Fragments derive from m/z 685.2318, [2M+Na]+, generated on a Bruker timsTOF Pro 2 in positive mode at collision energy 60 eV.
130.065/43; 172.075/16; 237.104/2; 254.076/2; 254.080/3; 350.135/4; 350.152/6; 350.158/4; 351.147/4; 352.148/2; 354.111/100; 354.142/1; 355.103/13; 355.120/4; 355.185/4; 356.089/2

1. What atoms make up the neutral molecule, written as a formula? C13H21N3O5S
2. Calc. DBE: 5
3. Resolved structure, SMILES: CCCN(CC(=O)OC)S(=O)(=O)c1cnn(C2CCOC2)c1
